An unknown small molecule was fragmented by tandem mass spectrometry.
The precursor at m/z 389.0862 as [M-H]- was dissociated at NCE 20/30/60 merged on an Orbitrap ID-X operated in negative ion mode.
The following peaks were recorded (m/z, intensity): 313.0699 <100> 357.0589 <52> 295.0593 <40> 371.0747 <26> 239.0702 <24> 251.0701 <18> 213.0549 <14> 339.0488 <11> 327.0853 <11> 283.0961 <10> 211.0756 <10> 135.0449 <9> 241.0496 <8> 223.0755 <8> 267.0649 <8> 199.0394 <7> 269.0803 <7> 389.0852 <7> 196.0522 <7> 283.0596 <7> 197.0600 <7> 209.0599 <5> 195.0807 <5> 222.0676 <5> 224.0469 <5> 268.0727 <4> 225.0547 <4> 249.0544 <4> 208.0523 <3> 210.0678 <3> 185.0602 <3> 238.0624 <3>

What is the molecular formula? C19H18O9
Which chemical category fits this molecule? Depsides and depsidones
Top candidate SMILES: COCc1c(O)c(C(=O)O)c(C)c2c1OC(=O)c1c(C)cc(O)c(CO)c1O2
